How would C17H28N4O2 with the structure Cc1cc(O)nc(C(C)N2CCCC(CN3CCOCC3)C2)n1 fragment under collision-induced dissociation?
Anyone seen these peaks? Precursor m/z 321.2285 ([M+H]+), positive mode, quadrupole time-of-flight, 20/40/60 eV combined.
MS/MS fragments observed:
70.065; 3 | 72.081; 20 | 100.076; 100 | 137.071; 4 | 180.113; 3 | 211.181; 34 | 234.160; 5 | 321.229; 66
Ion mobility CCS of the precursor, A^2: 173.4
